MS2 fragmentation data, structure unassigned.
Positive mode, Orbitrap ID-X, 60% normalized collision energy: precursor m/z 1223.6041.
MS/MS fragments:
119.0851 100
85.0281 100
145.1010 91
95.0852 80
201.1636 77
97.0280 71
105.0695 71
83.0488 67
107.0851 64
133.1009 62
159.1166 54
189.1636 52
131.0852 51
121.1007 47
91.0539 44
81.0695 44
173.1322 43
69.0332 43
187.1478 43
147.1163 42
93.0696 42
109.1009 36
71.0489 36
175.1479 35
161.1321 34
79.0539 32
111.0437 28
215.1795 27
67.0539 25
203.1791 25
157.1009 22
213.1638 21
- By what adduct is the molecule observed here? [M+H]+
- So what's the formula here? C58H94O27
- Give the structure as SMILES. CC1OC(OC2C(OC(=O)C34CCC(C)(C)CC3C3=CCC5C6(C)CC(O)C(OC7OC(CO)C(O)C(O)C7O)C(C)(CO)C6CCC5(C)C3(C)CC4)OC(CO)C(O)C2O)C(O)C(OC2OCC(O)(CO)C2O)C1OC1OCC(O)C(O)C1O
- Library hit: Polygalasaponin V
